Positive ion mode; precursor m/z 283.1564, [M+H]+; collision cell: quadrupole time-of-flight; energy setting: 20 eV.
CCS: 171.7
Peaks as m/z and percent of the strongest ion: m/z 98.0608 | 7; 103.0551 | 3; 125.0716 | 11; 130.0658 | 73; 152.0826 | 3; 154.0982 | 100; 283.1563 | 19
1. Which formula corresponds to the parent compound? C16H18N4O
2. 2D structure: c1c(C#N)cccc1C(C)N1CCC(c2nc(C)no2)C1
